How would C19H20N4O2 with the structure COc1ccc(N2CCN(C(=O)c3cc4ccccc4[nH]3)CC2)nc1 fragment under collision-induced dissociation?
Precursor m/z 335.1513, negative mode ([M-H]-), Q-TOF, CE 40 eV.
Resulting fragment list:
Peak|mz|I(rel)
1|108.0325|15
2|116.0501|100
3|121.0404|19
4|133.0407|4
5|159.0535|4
6|176.0813|6
7|185.0694|20
8|191.0755|3
9|206.0723|2
10|208.0629|5
Ion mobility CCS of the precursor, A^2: 191.0
